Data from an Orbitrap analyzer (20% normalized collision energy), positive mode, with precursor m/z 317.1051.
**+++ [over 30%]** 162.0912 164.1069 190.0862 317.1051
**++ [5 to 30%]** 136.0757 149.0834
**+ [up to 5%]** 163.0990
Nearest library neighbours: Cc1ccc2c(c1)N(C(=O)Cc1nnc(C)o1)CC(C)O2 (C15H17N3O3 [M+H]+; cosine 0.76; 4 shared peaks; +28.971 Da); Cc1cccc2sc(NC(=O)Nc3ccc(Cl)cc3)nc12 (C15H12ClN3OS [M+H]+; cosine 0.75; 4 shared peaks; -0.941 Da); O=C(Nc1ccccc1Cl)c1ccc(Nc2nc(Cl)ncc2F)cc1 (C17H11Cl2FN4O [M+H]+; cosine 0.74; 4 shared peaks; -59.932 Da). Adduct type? [M+H]+. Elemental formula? C17H17ClN2O2. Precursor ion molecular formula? C17H18ClN2O2+. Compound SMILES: COc1ccc2c(c1)CCCN2C(=O)Nc1ccc(Cl)cc1.
